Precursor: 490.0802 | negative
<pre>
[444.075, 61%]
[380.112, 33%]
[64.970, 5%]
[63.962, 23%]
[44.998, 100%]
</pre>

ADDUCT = [M+HCOO]-
NEUTRAL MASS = 445.0818
FORMULA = C22H20FNO4S2
FRAGMENTS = 444.075 C22H19FNO4S2-; 380.112 C22H19FNO2S-; 64.970 HO2S-; 63.962 O2S-
RDBE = 13
SMILES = O=C(c1cccc(Oc2ccc(F)cc2)c1)N1CCC(c2cccs2)S(=O)(=O)CC1
INSTRUMENT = Orbitrap ID-X
COLLISION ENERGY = 20% (normalized)
